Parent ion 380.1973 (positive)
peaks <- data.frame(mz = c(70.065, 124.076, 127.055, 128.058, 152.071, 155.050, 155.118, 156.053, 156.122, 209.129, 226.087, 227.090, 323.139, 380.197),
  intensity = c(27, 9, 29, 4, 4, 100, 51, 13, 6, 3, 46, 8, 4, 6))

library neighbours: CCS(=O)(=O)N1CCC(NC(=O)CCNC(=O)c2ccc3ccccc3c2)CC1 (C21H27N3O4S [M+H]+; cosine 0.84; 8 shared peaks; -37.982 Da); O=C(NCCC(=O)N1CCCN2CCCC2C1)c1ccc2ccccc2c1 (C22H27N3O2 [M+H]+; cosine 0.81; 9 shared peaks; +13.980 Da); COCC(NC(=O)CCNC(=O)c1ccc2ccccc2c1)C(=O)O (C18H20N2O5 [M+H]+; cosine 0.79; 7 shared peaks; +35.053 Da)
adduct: [M+H]+
formula: C22H25N3O3
fragments: 226.087 C14H12NO2+; 155.118 C8H15N2O+; 155.050 C11H7O+
diagnostic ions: 70.065 = pyrrolinium (proline/pyrrolidine immonium)
rdbe: 12
groups: amide, benzene ring, pyrrolidine
smiles: O=C(NCCC(=O)N1CCCC1C(=O)NC1CC1)c1ccc2ccccc2c1
instrument: Bruker timsTOF Pro 2
collision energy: 20/40/60 eV combined
ccs: 194.0
